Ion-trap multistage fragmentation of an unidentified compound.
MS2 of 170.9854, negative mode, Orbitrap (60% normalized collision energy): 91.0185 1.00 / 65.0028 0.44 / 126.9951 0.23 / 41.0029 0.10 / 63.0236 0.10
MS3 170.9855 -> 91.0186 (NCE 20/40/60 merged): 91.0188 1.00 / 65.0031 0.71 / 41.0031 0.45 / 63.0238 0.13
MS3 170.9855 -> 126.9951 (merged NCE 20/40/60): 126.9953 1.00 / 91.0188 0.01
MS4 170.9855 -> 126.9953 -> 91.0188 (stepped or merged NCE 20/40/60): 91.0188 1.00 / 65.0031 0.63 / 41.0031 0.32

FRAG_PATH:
C7H4ClO3- -(CHClO2)-> C6H3O-
C7H4ClO3- -(CO2)-> C6H4ClO- -(ClH)-> C6H3O-
- Which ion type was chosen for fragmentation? [M-H]-
- what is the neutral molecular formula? C7H5ClO3
- Class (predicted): Benzenoids > Benzene and substituted derivatives > Benzoic acids and derivatives
- Propose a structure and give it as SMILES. O=C(O)c1ccc(Cl)cc1O
- Name: 4-Chlorosalicylic acid
